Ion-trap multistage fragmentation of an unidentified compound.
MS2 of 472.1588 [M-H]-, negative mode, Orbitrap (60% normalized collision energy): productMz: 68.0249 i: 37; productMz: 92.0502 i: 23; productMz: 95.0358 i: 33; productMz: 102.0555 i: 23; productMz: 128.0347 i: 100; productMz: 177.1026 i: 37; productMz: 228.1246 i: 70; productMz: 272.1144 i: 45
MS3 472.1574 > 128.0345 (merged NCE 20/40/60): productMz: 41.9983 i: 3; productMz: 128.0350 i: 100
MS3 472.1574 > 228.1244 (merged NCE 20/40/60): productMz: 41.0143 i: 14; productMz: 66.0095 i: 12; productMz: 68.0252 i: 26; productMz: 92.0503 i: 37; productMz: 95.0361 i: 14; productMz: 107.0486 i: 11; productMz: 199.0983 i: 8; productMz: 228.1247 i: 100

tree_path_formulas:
C20H22N7O7- -(C15H16N6O4)-> C5H6NO3-
Question: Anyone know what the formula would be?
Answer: C20H23N7O7
Question: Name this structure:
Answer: Calcium levofolinate
Question: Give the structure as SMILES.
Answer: Nc1nc(=O)c2c([nH]1)NCC(CNc1ccc(C(=O)NC(CCC(=O)O)C(=O)O)cc1)N2C=O
Question: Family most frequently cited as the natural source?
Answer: Hominidae
